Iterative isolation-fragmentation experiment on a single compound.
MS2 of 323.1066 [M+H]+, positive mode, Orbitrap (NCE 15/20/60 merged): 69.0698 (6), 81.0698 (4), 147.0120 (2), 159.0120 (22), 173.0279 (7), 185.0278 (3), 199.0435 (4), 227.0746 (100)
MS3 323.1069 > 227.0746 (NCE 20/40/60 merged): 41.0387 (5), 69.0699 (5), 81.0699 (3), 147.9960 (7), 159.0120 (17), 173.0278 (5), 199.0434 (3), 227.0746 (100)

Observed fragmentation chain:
C15H17ClFN4O+ -(C4H4N2O)-> C11H13ClFN2+
Formula: C15H16ClFN4O
Smiles: Fc1cc(Cl)cnc1N1CCC(COc2ncccn2)CC1
